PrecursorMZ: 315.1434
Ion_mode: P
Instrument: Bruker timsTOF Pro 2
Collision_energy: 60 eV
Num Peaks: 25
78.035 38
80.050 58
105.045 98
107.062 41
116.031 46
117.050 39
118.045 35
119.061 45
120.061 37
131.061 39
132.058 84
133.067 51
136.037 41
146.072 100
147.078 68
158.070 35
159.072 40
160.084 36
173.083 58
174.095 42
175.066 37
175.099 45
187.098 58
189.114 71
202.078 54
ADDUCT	[M+H]+
FORMULA	C14H17F3N4O
SMILES	CCc1nnc(N2CCC(O)(C(F)(F)F)C2)c(C#N)c1CC
